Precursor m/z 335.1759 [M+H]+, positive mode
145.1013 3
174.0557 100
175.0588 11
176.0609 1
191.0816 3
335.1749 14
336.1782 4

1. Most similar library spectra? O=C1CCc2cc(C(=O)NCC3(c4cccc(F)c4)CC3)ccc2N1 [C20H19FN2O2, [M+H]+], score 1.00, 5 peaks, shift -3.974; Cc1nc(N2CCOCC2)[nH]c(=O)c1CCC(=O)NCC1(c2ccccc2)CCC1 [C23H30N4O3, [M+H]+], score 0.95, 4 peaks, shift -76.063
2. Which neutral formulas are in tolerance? C21H22N2O2 (+1.5 ppm), C11H23FN8OS (-4.0 ppm), C15H24F2N2O4 (-5.4 ppm); 39 CHNOPSFCl formulas within 10 ppm
3. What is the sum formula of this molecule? C21H22N2O2
4. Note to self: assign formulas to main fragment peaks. 174.0557 C10H8NO2+
5. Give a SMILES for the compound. Cc1ccccc1C1(CNC(=O)c2ccc3c(c2)CCC(=O)N3)CC1
6. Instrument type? Bruker timsTOF Pro 2
7. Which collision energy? 20 eV
8. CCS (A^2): 186.4
